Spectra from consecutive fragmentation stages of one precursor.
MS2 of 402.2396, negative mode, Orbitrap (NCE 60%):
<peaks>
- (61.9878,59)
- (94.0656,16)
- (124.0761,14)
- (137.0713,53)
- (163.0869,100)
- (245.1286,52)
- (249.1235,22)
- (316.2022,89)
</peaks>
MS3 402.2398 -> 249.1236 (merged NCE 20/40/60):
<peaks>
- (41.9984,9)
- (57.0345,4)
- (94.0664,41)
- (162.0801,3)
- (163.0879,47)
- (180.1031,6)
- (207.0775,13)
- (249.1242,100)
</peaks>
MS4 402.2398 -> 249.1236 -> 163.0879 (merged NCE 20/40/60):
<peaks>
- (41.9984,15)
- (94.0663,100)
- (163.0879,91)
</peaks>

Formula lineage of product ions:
C22H32N3O4- -(C9H15NO)-> C13H17N2O3- -(C4H6O2)-> C9H11N2O-
Adduct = [M-H]-
Formula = C22H33N3O4
Smiles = Cc1[nH]c(C(=O)N2CCC(CC(=O)N3CCCC3)CC2)c(C)c1C(=O)OC(C)C
Name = PROPAN-2-YL 2,4-DIMETHYL-5-{4-[2-OXO-2-(PYRROLIDIN-1-YL)ETHYL]PIPERIDINE-1-CARBONYL}-1H-PYRROLE-3-CARBOXYLATE
